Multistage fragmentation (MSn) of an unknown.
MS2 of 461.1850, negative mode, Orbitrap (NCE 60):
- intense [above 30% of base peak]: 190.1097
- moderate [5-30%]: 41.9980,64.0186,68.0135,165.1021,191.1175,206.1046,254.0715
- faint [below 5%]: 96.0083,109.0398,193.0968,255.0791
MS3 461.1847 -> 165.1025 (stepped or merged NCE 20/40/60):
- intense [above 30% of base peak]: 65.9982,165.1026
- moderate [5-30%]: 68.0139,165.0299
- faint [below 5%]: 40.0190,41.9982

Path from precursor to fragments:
C22H29N4O5S- -(C13H16N2O4S)-> C9H13N2O-
Question: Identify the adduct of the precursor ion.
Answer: [M-H]-
Question: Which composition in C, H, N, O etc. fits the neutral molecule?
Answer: C22H30N4O5S
Question: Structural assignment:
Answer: C1CCCCN(C(=O)c2cc(S(=O)(=O)N3CCCC(C(=O)NCc4ccco4)C3)c[nH]2)C1
Question: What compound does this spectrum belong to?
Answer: 1-{[5-(AZEPANE-1-CARBONYL)-1H-PYRROL-3-YL]SULFONYL}-N-[(FURAN-2-YL)METHYL]PIPERIDINE-3-CARBOXAMIDE
